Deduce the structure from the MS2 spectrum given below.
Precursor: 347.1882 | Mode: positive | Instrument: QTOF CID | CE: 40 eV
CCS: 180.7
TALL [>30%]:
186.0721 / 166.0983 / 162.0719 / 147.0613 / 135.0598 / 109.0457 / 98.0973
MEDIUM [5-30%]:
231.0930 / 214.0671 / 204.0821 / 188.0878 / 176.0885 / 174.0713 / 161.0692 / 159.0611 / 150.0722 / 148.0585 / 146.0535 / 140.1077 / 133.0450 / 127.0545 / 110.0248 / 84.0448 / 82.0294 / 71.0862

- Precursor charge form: [M+H]+
- Molecule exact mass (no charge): 346.1805
- Identify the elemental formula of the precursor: C18H24FN4O2+
- Interpreted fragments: 162.0719 C10H9FN+; 147.0613 C10H8F+; 135.0598 C9H8F+
- Fragment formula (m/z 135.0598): C9H8F+
- Precursor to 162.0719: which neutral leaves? C8H15N3O2
- Notable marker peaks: 109.0457 = fluorobenzyl
- Neutral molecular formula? C18H23FN4O2
- RDBE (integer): 9
- Functional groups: amide, alcohol, benzene ring, pyrrolidine, aryl fluoride
- Can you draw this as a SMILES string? CC(C)CCn1cc(C(=O)N2CC(O)CC2c2cccc(F)c2)nn1
